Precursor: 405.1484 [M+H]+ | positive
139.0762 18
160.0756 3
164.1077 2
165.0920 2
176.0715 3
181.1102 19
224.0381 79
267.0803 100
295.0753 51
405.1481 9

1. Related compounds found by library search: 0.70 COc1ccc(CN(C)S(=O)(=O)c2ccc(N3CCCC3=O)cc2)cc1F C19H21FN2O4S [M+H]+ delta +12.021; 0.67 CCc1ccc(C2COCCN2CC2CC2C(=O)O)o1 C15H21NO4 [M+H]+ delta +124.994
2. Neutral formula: C20H24N2O5S
3. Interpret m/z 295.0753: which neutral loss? C7H10O
4. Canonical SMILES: c1cc(S(=O)(=O)N2CCOCC2c2ccc(CC)o2)cc2c1NC(=O)C2(C)C
5. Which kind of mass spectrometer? Bruker timsTOF Pro 2
6. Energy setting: 20 eV
7. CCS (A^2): 203.7
